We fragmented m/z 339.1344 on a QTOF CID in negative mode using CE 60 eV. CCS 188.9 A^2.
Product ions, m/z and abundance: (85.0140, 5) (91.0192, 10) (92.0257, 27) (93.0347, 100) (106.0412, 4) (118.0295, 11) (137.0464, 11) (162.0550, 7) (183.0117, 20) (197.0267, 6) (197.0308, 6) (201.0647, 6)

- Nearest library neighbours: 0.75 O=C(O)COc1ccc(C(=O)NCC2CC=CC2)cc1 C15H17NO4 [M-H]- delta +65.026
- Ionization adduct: [M-H]-
- Formulas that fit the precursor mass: C16H24ClF3O2 (0.0 ppm), C19H20N2O4 (-1.9 ppm), C19H26ClFS (-3.2 ppm), C19H23ClF2O (+3.3 ppm), C16H30Cl2OS (+6.6 ppm); 64 CHNOPSFCl formulas within 10 ppm
- Best-fit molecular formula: C19H20N2O4
- Determine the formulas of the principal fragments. 137.0464 C7H7NO2-; 118.0295 C7H4NO-; 93.0347 C6H5O-; 92.0257 C6H4O-; 91.0192 C6H3O-
- Single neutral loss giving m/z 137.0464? C12H12NO2
- IHD? 11
- Annotation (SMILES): C1CNC(=O)c2cc(C(=O)NC(CO)Cc3ccccc3)ccc2O1
- Name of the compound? N-(1-hydroxy-3-phenylpropan-2-yl)-5-oxo-2,3,4,5-tetrahydro-1,4-benzoxazepine-7-carboxamide
